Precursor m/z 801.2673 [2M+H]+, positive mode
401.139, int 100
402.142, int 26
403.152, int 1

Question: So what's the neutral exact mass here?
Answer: 400.1302
Question: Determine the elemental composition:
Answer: C20H21ClN4O3
Question: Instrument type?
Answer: Bruker timsTOF Pro 2
Question: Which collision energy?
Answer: 20 eV
Question: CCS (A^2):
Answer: 273.1
